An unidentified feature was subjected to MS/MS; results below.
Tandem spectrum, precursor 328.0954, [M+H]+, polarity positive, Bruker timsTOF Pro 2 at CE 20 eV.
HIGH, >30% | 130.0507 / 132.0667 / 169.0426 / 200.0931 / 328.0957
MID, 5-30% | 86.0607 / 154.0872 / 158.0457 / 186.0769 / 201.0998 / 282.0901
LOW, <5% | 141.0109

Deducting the [M+H]+ adduct from the precursor gives 328.0954 - 1.0073 = 327.0881 Da.
Formula: C15H18ClNO5, +2.4 ppm, RDBE 7 (one of 65 candidates at 10 ppm).
Annotated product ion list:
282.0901 C14H17ClNO3+, loss of formic acid (or H2O + CO) (CH2O2)
201.0998 C9H15NO4+, loss of C6H4ClO
200.0931 C9H14NO4+, loss of C6H5ClO
169.0426 C9H10ClO+, loss of C6H9NO4
158.0457 C6H8NO4+, loss of C9H11ClO
154.0872 C8H12NO2+, loss of C7H7ClO3
132.0667 C5H10NO3+, loss of C10H9ClO2
130.0507 C5H8NO3+, loss of C10H11ClO2
86.0607 C4H8NO+, loss of C11H11ClO4
Fragment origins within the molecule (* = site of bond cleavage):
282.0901 *C1CN(C(=O)C(CC)Oc2ccccc2Cl)CCO1
201.0998 *C(CC)C(=O)N1CCOC(C(=O)O)C1
200.0931 *C(CC)C(=O)N1CCOC(C(=O)O)C1
169.0426 *C(CC)Oc1ccccc1Cl
Final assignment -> 4-[2-(2-chlorophenoxy)butanoyl]morpholine-2-carboxylic acid, C15H18ClNO5, CCC(Oc1ccccc1Cl)C(=O)N1CCOC(C(=O)O)C1
